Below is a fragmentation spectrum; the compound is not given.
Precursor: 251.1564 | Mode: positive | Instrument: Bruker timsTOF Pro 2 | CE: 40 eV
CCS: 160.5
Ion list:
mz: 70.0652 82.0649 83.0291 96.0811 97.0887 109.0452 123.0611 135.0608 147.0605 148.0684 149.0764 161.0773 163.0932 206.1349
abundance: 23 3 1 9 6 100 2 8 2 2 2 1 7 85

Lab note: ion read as [M+H]+, so M = 251.1564 - 1.0073 = 250.1491 Da.
How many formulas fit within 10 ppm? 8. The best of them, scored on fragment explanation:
C11H20F2N2O2 -0.6 ppm, 52%
C14H19FN2O +3.9 ppm, 100%
C14H22N2S -5.0 ppm, 16%
C17H18N2 +8.5 ppm, 16%
C11H23FN2OS -9.6 ppm, 16%
Final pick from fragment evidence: C14H19FN2O, at +3.9 ppm, RDBE 6.
Sub-formulas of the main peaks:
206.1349 C13H17FN+, loss of formamide (or NH3 + CO) (CH3NO)
163.0932 C11H12F+, loss of C3H8N2O
135.0608 C9H8F+, loss of C5H12N2O
109.0452 C7H6F+, loss of C7H14N2O; fluorobenzyl
97.0887 C6H11N+, loss of C8H9FNO
96.0811 C6H10N+, loss of C8H10FNO
70.0652 C4H8N+, loss of C10H12FNO
Annotation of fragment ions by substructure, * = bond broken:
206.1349 *CN1CCC(Cc2ccccc2F)CC1
109.0452 *Cc1ccccc1F
Assigned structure NC(=O)CN1CCC(Cc2ccccc2F)CC1; molecular formula C14H19FN2O.
